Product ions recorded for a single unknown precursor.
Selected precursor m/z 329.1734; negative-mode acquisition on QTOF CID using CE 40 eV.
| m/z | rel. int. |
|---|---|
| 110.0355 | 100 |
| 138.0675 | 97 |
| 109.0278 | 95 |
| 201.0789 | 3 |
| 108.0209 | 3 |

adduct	[M-H]-
neutral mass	330.1804
precursor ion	C16H21N6O2-
fragments	201.0789 C10H9N4O-, 138.0675 C6H8N3O-, 110.0355 C4H4N3O-
formula	C16H22N6O2
rdbe	9
groups	lactam; pyrazole; pyrimidine
smiles	CCOc1cc(NC2CC(=O)N(C)C2c2cnn(C)c2C)ncn1
